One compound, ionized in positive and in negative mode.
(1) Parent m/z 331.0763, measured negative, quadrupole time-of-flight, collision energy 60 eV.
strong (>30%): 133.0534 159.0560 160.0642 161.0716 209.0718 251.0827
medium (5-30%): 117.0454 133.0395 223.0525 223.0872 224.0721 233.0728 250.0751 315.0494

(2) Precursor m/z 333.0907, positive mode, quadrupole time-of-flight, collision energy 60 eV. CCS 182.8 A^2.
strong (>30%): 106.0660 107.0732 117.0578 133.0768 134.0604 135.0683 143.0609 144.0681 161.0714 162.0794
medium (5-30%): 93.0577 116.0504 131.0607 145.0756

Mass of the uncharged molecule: 332.0836 from 331.0763 as [M-H]-; 332.0834 from 333.0907 as [M+H]+.
- Elemental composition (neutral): C16H16N2O4S
- Give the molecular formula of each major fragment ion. from the [M-H]- precursor, 315.0494 C15H11N2O4S-; 161.0716 C9H9N2O-; 160.0642 C9H8N2O-; 159.0560 C9H7N2O-; 133.0534 C8H7NO-
- Elucidated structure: COc1ccccc1S(=O)(=O)Nc1ccc2c(c1)CCC(=O)N2
